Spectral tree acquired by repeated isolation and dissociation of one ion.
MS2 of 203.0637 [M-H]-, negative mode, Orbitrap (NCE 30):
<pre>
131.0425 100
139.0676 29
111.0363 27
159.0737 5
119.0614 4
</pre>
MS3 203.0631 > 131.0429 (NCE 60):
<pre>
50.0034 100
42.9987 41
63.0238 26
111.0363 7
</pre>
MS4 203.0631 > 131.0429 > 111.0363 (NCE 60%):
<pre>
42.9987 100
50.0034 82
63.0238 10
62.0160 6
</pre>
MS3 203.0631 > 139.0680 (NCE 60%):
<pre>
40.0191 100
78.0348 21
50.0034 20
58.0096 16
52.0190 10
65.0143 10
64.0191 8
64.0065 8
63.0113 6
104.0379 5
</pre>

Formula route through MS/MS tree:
C8H9F2N2O2- -(C3H4O2)-> C5H5F2N2- -(FH)-> C5H4FN2-
C8H9F2N2O2- -(CHFO2)-> C7H8FN2-
Formula: C8H10F2N2O2
Smiles: Cc1cc(C(F)F)nn1C(C)C(=O)O
Name: 2-[3-(difluoromethyl)-5-methyl-1H-pyrazol-1-yl]propanoic acid
